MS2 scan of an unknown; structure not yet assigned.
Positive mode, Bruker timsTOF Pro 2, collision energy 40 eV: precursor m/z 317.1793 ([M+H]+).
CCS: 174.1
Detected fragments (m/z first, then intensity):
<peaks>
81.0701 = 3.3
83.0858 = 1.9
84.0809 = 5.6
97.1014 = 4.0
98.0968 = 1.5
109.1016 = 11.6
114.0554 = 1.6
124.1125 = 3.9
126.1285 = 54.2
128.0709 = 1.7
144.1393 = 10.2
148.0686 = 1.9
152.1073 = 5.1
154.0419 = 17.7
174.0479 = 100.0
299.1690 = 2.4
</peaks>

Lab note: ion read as [M+H]+, so M = 317.1793 - 1.0073 = 316.1720 Da.
Of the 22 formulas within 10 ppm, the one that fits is C14H22F2N4O2 (+3.0 ppm, RDBE 5).
Subformula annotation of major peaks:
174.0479 C6H6F2N3O+, loss of C8H17NO
152.1073 C9H14NO+, loss of C5H9F2N3O
144.1393 C8H18NO+, loss of C6H5F2N3O
126.1285 C8H16N+, loss of C6H7F2N3O2
124.1125 C8H14N+, loss of C6H9F2N3O2
109.1016 C8H13+, loss of C6H10F2N4O2
97.1014 C7H13+, loss of C7H10F2N4O2
84.0809 C5H10N+, loss of C9H13F2N3O2
81.0701 C6H9+, loss of C8H14F2N4O2
Each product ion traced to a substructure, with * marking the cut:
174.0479 *C(=O)Nc1ccn(CC(F)F)n1
152.1073 *C(=O)N1CCC(*)CC(C)(C)C1
144.1393 *N1CCC(O)CC(C)(C)C1
126.1285 *C1CCN(*)CC(C)(C)C1
Compound: N-[1-(2,2-difluoroethyl)-1H-pyrazol-3-yl]-5-hydroxy-3,3-dimethylazepane-1-carboxamide. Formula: C14H22F2N4O2. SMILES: C1CC(O)CC(C)(C)CN1C(=O)Nc1ccn(CC(F)F)n1.
